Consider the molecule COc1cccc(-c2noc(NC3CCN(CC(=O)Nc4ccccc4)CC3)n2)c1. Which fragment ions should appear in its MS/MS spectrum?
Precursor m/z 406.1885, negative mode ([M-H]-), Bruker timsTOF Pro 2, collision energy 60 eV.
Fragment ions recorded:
257.1010: 4
215.1182: 8 [C13H15N2O-]
190.0621: 17 [C9H8N3O2-]
175.0381: 16
161.0700: 4
149.0710: 12 [C8H9N2O-]
147.0564: 10 [C8H7N2O-]
136.0880: 29 [C7H10N3-]
132.0325: 78
124.0887: 3 [C6H10N3-]
118.0305: 20 [C7H4NO-]
118.0267: 4
108.0566: 3 [C5H6N3-]
108.0546: 3
107.0490: 3 [C7H7O-]
104.0383: 41
102.0354: 3 [C7H4N-]
93.0456: 8 [C5H5N2-]
92.0506: 100 [C6H6N-]
81.0448: 3 [C4H5N2-]
CCS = 211.8
